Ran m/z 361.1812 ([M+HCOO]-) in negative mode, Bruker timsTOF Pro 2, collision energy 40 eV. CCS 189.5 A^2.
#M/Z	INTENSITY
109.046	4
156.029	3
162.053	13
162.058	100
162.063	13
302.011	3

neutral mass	316.1821
candidate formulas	C15H28N2O3S (+3.0 ppm), C11H27F2N4O2P (-3.1 ppm), C17H26F2O3 (-6.3 ppm), C20H28OS (-9.8 ppm); 23 CHNOPSFCl formulas within 10 ppm
formula	C15H28N2O3S
smiles	N(CC1CCS(=O)(=O)CC1)C(=O)NC(C)(C)C1CCCC1
